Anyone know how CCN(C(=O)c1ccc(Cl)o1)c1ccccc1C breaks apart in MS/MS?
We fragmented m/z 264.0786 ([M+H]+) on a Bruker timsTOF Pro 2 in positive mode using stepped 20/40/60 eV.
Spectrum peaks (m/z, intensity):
264.0794 → 100 = C14H15ClNO2+;
128.9747 → 74 = C5H2ClO2+;
134.0611 → 15 = C8H8NO+;
127.9910 → 12 = C5H3ClNO+;
91.0554 → 10 = C7H7+;
72.9854 → 9 = C3H2Cl+;
106.0661 → 6 = C7H8N+;
162.0925 → 5 = C10H12NO+;
236.0484 → 4 = C12H11ClNO2+;
154.0665 → 3 = C11H8N+;
156.0221 → 3 = C7H7ClNO+;
100.9800 → 3 = C4H2ClO+;
144.0816 → 2 = C10H10N+;
182.0608 → 2 = C12H8NO+;
120.0816 → 2 = C8H10N+;
218.0379 → 2 = C12H9ClNO+
